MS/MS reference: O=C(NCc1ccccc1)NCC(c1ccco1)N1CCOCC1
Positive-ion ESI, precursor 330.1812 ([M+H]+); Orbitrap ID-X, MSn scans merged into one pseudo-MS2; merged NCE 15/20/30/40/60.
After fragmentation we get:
peak_mz, I(rel) %
330.1809, 22
243.1127, 59
221.1284, 28
139.0499, 4
124.0390, 23
110.0599, 100
91.0541, 28
83.0489, 6
82.0649, 31
82.0285, 15
80.0493, 5
67.0540, 25
67.0415, 8
65.0384, 8
55.0541, 5
44.0130, 4
43.0178, 11
